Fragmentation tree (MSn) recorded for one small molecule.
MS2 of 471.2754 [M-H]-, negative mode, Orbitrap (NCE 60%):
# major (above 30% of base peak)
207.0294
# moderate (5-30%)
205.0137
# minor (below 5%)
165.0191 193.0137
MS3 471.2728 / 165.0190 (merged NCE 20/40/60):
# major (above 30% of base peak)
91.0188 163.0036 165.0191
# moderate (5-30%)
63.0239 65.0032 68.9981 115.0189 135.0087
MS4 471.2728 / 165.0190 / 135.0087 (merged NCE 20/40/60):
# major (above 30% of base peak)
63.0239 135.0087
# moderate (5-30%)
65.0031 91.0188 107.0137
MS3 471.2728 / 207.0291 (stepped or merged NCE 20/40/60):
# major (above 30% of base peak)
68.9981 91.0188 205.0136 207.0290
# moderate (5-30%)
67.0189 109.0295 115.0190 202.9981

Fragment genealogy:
C28H39O6-, minus C20H34O2 gives C8H5O4-, minus CH2O gives C7H3O3-
C28H39O6-, minus C18H32O gives C10H7O5-
formula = C28H40O6
smiles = CC(C)CC(c1c(O)c(C=O)c(O)c(C=O)c1O)C1(C)CCC2C1C1C(CCC2(C)O)C1(C)C
main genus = Eucalyptus
